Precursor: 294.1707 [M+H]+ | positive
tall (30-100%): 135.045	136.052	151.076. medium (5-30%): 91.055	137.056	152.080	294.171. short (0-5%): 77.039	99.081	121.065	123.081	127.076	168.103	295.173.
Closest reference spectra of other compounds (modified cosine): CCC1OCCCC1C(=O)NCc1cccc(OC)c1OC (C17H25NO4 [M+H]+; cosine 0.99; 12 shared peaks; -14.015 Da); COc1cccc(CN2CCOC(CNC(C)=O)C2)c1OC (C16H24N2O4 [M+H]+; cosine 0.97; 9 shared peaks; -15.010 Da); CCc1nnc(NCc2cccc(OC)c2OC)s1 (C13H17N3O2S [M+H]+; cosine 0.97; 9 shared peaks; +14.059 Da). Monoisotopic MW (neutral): 293.1627. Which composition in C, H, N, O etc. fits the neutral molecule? C16H23NO4. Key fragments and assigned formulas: 151.076 C9H11O2+, 136.052 C8H8O2+, 135.045 C8H7O2+, 127.076 C7H11O2+, 91.055 C7H7+. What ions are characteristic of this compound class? 91.055 = benzyl/tropylium; 77.039 = phenyl. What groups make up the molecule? amide; methoxy; benzene ring. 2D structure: COc1cccc(CNC(=O)C2CCCOC2C)c1OC. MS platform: Bruker timsTOF Pro 2. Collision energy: stepped 20/40/60 eV. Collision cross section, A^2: 249.8.
